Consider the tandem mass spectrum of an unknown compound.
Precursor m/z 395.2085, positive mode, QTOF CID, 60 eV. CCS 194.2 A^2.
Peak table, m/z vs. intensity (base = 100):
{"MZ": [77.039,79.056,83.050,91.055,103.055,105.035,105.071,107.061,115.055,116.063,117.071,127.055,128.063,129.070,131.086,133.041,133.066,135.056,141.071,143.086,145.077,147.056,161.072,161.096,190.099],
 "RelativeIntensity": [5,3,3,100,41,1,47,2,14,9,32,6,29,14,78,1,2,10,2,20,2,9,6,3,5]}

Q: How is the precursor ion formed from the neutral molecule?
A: [M+H]+
Q: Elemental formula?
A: C22H26N4O3
Q: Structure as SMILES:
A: NC(=O)c1cccnc1N1CCN(C(=O)C2(c3ccccc3)CCOCC2)CC1
